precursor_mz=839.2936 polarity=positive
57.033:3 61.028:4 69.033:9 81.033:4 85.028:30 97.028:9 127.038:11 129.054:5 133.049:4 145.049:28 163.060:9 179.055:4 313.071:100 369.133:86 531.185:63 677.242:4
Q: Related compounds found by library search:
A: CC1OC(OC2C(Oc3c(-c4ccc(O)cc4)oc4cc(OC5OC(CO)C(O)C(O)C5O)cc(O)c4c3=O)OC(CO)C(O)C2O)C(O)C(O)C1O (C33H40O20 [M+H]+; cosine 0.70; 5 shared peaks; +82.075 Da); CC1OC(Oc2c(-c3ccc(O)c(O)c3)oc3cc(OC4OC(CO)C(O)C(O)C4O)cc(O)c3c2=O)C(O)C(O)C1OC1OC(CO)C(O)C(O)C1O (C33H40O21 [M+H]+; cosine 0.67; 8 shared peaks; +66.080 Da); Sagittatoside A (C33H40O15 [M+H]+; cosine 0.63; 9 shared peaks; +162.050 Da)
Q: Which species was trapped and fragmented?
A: [M+H]+
Q: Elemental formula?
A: C39H50O20
Q: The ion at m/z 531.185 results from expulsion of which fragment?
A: C12H20O9
Q: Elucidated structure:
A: COc1ccc(-c2oc3c(CC=C(C)C)c(OC4OC(CO)C(O)C(O)C4O)cc(O)c3c(=O)c2OC2OC(C)C(O)C(OC3OC(CO)C(O)C(O)C3O)C2O)cc1
Q: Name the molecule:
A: Epimedin A1
Q: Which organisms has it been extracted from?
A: Vancouveria hexandra
Q: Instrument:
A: Orbitrap ID-X
Q: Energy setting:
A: NCE 15/20/60 merged
